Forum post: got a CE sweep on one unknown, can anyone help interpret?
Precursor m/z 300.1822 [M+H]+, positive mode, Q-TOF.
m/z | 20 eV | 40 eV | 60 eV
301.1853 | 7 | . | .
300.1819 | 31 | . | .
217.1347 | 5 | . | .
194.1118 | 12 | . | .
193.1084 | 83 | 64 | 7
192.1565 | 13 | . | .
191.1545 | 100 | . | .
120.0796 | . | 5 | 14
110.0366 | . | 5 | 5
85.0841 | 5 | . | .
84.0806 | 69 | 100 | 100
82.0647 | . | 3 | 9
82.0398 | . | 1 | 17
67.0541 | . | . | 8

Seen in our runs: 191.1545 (C12H19N2+) tops the low-energy scan, 84.0806 (C5H10N+) tops the high-energy scan.
fragments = 193.1084 C9H13N4O+, 191.1545 C12H19N2+, 120.0796 C8H10N+, 84.0806 C5H10N+, 82.0398 C3H4N3+
formula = C16H21N5O
smiles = CN(CC1CCCN1C(=O)Nc1cn[nH]c1)c1ccccc1
